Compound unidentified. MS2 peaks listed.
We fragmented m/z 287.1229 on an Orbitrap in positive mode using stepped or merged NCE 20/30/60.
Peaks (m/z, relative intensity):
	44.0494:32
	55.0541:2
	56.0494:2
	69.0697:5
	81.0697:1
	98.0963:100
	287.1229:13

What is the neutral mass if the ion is [M+H]+? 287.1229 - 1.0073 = 286.1156 Da.
Even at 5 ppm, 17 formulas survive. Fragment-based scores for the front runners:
C11H13F3N6 +0.9 ppm, 100%
C13H19FN2O2S +1.7 ppm, 100%
C12H18N2O6 -3.0 ppm, 100%
C8H14F4N6O -3.1 ppm, 100%
C8H15ClN10 -4.7 ppm, 100%
Tie-break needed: C13H19FN2O2S = C11H13F3N6 on fragment coverage. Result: C13H19FN2O2S (+1.7 ppm, RDBE 5).
Identify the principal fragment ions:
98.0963 C6H12N+, loss of C7H8FNO2S
69.0697 C5H9+, loss of C8H11FN2O2S
44.0494 C2H6N+, loss of C11H14FNO2S
What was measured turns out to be CN(C1CCCNCC1)S(=O)(=O)c1cccc(F)c1, i.e. C13H19FN2O2S.
Stereochemistry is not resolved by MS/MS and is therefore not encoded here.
